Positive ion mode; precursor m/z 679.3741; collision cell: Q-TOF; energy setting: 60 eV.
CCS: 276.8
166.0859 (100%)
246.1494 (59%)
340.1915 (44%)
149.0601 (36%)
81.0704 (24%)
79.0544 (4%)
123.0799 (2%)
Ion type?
[2M+H]+
Monoisotopic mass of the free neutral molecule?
339.1834
From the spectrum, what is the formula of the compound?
C21H25NO3
Groups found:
amide, benzene ring, furan
SMILES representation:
O=C(NC1CCC(Oc2ccccc2)CC1)c1occ2c1CCCC2
